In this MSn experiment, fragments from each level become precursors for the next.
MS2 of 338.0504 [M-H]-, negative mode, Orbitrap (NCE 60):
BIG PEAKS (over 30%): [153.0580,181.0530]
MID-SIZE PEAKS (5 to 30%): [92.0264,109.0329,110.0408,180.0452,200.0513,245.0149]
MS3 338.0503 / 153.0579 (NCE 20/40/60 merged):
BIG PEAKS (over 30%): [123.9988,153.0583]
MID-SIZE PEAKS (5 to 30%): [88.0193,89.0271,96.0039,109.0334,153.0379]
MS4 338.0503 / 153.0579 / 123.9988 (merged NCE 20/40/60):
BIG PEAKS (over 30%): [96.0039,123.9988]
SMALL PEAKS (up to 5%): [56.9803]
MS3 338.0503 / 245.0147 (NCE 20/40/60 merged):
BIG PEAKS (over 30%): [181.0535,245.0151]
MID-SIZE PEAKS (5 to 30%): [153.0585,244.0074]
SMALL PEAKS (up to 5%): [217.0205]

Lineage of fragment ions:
C15H13FNO5S-, minus C3H6FO2 gives C12H7NO3S-
What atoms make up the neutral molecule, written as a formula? C15H14FNO5S. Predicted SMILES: O=S(=O)(Nc1ccc(C(=O)O)cc1F)c1cccc(OCC)c1.
